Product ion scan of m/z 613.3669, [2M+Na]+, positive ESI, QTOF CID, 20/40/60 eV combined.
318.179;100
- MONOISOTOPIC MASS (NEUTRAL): 295.1896
- Formula: C15H25N3O3
- Assigned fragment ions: 318.179 C15H25N3NaO3+
